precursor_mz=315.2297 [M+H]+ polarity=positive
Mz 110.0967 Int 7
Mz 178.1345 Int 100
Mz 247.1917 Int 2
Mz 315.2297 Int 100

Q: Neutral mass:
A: 314.2219
Q: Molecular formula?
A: C17H26N6
Q: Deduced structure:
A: c1cnn(CC2CCCCN2Cc2nnc3n2CCCCC3)c1
Q: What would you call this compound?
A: 2-[(1H-pyrazol-1-yl)methyl]-1-({5H,6H,7H,8H,9H-[1,2,4]triazolo[4,3-a]azepin-3-yl}methyl)piperidine
Q: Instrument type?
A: Bruker timsTOF Pro 2
Q: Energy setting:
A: 20 eV
Q: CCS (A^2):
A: 174.7
